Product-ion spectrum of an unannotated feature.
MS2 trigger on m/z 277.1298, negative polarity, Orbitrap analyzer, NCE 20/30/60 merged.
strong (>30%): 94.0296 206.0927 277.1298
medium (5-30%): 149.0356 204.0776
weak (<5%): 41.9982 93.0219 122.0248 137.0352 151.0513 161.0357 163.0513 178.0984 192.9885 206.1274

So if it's [M-H]-, the molecule itself is 277.1298 + 1.0073 = 278.1371 Da.
Within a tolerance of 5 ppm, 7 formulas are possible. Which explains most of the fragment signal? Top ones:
C8H19ClN8O +0.1 ppm, 98%
C8H18F4N4O2 +1.8 ppm, 67%
C12H22O7 +1.9 ppm, 0%
C13H18N4O3 -2.9 ppm, 98%
C13H21ClF2N2 +3.4 ppm, 1%
Tied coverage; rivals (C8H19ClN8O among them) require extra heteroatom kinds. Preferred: C13H18N4O3, -2.9 ppm, RDBE 7.
Fragment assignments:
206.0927 C10H12N3O2-, loss of C3H5NO
204.0776 C10H10N3O2-, loss of C3H7NO
163.0513 C8H7N2O2-, loss of C5H10N2O
149.0356 C7H5N2O2-, loss of C6H12N2O
94.0296 C5H4NO-, loss of C8H13N3O2
Interpreted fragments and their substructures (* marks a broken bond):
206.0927 *N1CCN(C(=O)c2cncc(O)c2)CC1
204.0776 *N1CCN(C(=O)c2cncc(O)c2)CC1
94.0296 *c1cncc(O)c1
What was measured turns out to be N(CC)C(=O)N1CCN(C(=O)c2cncc(O)c2)CC1, i.e. C13H18N4O3.
